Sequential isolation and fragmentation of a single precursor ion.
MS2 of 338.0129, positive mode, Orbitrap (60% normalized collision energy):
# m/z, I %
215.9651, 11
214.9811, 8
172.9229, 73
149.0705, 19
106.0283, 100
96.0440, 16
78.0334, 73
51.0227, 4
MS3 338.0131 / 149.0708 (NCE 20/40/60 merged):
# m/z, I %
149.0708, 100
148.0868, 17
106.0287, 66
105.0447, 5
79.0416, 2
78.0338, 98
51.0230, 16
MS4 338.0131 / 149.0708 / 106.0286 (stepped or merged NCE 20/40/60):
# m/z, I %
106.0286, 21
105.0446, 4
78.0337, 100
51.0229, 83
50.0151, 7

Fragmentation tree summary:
C13H13BrN3O3+, minus C5H4BrNO2 gives C8H9N2O+, minus C2H5N gives C6H4NO+
Q: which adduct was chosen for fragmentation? [M+H]+
Chemical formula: C13H12BrN3O3
Assigned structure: O=C(NCCNC(=O)c1ccc(Br)o1)c1cccnc1
